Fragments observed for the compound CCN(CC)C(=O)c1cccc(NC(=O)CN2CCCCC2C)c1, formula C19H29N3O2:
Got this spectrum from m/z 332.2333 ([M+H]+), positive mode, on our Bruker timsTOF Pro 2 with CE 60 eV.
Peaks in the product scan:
m=79.053 i=17 C6H7+; m=81.057 i=12 C5H7N+; m=81.072 i=7 C6H9+; m=97.090 i=7 C6H11N+; m=112.113 i=11 C7H14N+; m=122.087 i=11 C7H10N2+; m=123.092 i=9 C7H11N2+; m=137.109 i=100 C8H13N2+
